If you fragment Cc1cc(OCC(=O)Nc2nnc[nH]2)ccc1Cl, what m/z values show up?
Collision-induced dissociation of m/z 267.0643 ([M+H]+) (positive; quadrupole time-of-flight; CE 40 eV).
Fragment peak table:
84.0437 | 1000 / 85.0513 | 156 / 89.0393 | 69 / 91.0551 | 261 / 97.0515 | 722 / 99.0001 | 51 /
108.0440 | 41 / 111.0305 | 97 / 125.0156 | 844 / 125.0459 | 93 / 126.0541 | 65 / 127.0312 | 196 /
142.0175 | 36 / 153.0224 | 42 / 155.0258 | 198
